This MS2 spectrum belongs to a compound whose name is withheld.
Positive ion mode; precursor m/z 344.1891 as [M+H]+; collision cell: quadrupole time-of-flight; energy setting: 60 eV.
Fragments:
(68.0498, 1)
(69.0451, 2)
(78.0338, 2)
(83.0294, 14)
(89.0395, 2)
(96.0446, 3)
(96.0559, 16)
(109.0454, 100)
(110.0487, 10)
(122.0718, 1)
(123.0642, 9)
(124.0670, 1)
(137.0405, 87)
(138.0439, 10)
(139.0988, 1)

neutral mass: 343.1808
precursor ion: C18H23FN5O+
fragments: 137.0405 C8H6FO+; 109.0454 C7H6F+; 96.0559 C4H6N3+; 96.0446 C5H6NO+
diagnostic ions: 109.0454 = fluorobenzyl
formula: C18H22FN5O
rdbe: 10
groups: amide; tertiary amine; aniline nitrogen; benzene ring; pyrrolidine; pyrimidine; aryl fluoride
smiles: Cc1cc(C(=O)N2CCC(N(C)Cc3nccc(N)n3)C2)ccc1F
